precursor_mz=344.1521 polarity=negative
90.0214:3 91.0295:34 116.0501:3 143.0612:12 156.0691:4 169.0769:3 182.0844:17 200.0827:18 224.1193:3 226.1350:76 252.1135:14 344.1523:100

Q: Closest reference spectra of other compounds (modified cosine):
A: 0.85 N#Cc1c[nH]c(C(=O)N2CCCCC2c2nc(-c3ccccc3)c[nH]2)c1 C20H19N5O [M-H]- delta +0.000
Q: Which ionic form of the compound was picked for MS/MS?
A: [M-H]-
Q: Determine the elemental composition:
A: C20H19N5O
Q: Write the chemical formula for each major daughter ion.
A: 252.1135 C15H14N3O-, 226.1350 C14H16N3-, 224.1193 C14H14N3-, 200.0827 C11H10N3O-, 182.0844 C12H10N2-, 156.0691 C10H8N2-, 143.0612 C9H7N2-, 91.0295 C5H3N2-
Q: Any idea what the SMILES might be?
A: N#Cc1cc(C(=O)N2CCCCC2c2nc(-c3ccccc3)c[nH]2)c[nH]1
Q: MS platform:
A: Bruker timsTOF Pro 2
Q: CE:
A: 20/40/60 eV combined
Q: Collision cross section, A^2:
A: 203.6
